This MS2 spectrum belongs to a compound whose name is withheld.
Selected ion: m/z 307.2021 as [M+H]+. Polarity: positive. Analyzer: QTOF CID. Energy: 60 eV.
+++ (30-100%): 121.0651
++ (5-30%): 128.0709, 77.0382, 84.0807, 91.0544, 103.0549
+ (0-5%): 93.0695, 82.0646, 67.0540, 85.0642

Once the [M+H]+ adduct is accounted for, M = 307.2021 - 1.0073 = 306.1948 Da.
Accurate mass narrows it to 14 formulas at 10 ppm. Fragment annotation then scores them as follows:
C10H26N8OS -0.7 ppm, 28%
C17H26N2O3 +1.6 ppm, 100%
C11H27N6O2P +4.9 ppm, 28%
C15H23FN6 -6.5 ppm, 88%
The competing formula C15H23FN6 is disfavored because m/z 128.0709, explained by C17H26N2O3 as C6H10NO2+, is not a subformula ion of it.
Going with C17H26N2O3 here - most fragments fit it, +1.6 ppm off, RDBE 6.
Fragment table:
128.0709 C6H10NO2+, loss of C11H17NO
121.0651 C8H9O+, loss of C9H18N2O2
103.0549 C8H7+, loss of C9H20N2O3
93.0695 C7H9+, loss of C10H18N2O3
91.0544 C7H7+, loss of C10H20N2O3; benzyl/tropylium
84.0807 C5H10N+, loss of C12H17NO3
77.0382 C6H5+, loss of C11H22N2O3; phenyl
Fragment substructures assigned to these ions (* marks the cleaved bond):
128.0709 *C(=O)N1CCCC1CO
103.0549 *Cc1ccc(*)cc1C
93.0695 *c1ccc(*)c(C)c1
91.0544 *c1ccc(*)c(C)c1
The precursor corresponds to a C17H26N2O3 species with structure CCCOc1ccc(CNC(=O)N2CCCC2CO)c(C)c1.
